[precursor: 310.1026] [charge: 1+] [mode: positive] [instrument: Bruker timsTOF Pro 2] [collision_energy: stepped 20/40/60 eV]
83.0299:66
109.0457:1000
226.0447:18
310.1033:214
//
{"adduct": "[M+H]+", "candidate_formulas": "C16H20ClNOS (-0.3 ppm), C14H16FN3O2S (+1.9 ppm), C11H20ClF4NS (+3.9 ppm); 47 CHNOPSFCl formulas within 10 ppm", "formula": "C14H16FN3O2S", "fragments": "109.0457 C7H6F+", "diagnostic_ions": "109.0457 = fluorobenzyl", "name": "3-{[(4-fluorophenyl)methyl]sulfanyl}-4-[(oxolan-2-yl)methyl]-4,5-dihydro-1H-1,2,4-triazol-5-one", "smiles": "O=c1[nH]nc(SCc2ccc(F)cc2)n1CC1CCCO1"}
